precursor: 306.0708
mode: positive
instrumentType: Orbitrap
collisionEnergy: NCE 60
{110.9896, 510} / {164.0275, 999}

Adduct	[M+H]+
Neutral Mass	305.0634
Formula	C14H12FN3O2S
